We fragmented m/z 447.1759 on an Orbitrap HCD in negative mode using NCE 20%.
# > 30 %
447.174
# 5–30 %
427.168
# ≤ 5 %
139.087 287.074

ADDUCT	[M-H]-
CANDIDATE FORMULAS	C21H23F3N6O2 (-0.6 ppm), C20H33ClF4O2S (+1.3 ppm), C23H27ClF2N4O (-2.2 ppm); 104 CHNOPSFCl formulas within 5 ppm
FORMULA	C21H23F3N6O2
CLASS	Imidazopyrimidines / Purines and purine derivatives
NAME	Tanzisertib
SMILES	OC1CCC(Nc2ncc3nc(Nc4c(F)cc(F)cc4F)n(C4CCOC4)c3n2)CC1
